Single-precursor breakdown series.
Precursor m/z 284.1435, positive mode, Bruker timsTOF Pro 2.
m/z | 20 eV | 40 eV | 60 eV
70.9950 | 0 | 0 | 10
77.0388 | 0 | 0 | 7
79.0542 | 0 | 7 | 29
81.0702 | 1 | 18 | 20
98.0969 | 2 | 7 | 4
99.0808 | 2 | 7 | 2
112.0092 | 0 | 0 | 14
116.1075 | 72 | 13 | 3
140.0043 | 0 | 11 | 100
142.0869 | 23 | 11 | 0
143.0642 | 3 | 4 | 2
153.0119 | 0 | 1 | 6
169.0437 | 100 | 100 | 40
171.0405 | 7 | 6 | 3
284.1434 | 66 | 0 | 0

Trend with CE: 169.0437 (C7H9N2OS+) dominant early, 140.0043 (C5H4N2OS+) dominant late.
What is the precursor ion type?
[M+H]+
Anyone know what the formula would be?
C13H21N3O2S
What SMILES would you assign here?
CCCc1csc(NC(=O)N2CCC(CO)CC2)n1
